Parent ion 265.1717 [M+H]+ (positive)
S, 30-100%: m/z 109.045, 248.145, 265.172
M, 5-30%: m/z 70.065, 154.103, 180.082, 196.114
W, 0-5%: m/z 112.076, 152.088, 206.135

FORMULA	C15H21FN2O
DIAGNOSTIC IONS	109.045 = fluorobenzyl
SMILES	CCN(Cc1cccc(F)c1)C(=O)CC1(N)CCC1
INSTRUMENT	Bruker timsTOF Pro 2
COLLISION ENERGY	20 eV
CCS	163.5
